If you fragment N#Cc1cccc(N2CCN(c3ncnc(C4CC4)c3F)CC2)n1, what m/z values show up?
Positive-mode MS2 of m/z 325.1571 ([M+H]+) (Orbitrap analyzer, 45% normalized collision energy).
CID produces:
low (up to 5%): 121.0395	148.0503	153.0821	160.0867
mid (5 to 30%): 146.0711	180.0930	325.1566
high (over 30%): 172.0867
